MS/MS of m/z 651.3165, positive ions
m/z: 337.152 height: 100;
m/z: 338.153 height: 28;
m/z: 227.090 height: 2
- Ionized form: [2M+Na]+
- What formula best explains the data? C18H22N2O3
- Which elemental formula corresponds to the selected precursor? C36H44N4NaO6+
- MS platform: Bruker timsTOF Pro 2
- Collision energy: 40 eV
- CCS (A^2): 255.0
